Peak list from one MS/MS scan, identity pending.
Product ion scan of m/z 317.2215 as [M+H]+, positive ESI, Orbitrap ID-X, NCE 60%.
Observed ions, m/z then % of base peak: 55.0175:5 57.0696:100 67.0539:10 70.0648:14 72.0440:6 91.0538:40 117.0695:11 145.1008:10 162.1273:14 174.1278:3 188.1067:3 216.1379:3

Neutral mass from [M+H]+: 317.2215 - 1.0073 = 316.2142 Da.
How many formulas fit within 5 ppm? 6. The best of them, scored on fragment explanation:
C12H25FN8O +2.2 ppm, 88%
C19H28N2O2 -2.7 ppm, 100%
C12H28N8S -4.9 ppm, 81%
C19H28N2O2 was retained as the molecular formula: -2.7 ppm, RDBE 7, best fragment agreement.
Explained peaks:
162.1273 C11H16N+, loss of C8H13NO2
145.1008 C11H13+, loss of C8H16N2O2
117.0695 C9H9+, loss of C10H20N2O2
91.0538 C7H7+, loss of C12H22N2O2; benzyl/tropylium
72.0440 C3H6NO+, loss of C16H23NO
70.0648 C4H8N+, loss of C15H21NO2; pyrrolinium (proline/pyrrolidine immonium)
67.0539 C5H7+, loss of C14H22N2O2
57.0696 C4H9+, loss of C15H20N2O2; butyl cation
55.0175 C3H3O+, loss of C16H26N2O
The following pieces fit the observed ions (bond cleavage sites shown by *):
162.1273 *N1CCCC1Cc1ccccc1
145.1008 *CCCC(*)Cc1ccccc1
117.0695 *CC(*)Cc1ccccc1
91.0538 *Cc1ccccc1
The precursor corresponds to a C19H28N2O2 species with structure CC(C)(C)C(=O)NCCC(=O)N1CCCC1Cc1ccccc1.
